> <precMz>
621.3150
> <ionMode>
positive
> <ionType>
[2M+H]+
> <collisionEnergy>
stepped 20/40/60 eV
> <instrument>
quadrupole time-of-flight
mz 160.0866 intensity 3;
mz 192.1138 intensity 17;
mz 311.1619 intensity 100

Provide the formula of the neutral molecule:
C16H18N6O
Annotate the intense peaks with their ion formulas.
311.1619 C16H19N6O+, 192.1138 C10H14N3O+
Notes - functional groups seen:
methoxy; nitrile; pyridine; pyrrolidine; pyrimidine
Predicted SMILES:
COC1CC(CNc2cccnc2C#N)N(c2ccncn2)C1
Identity:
3-({[(2R,4R)-4-methoxy-1-(pyrimidin-4-yl)pyrrolidin-2-yl]methyl}amino)pyridine-2-carbonitrile
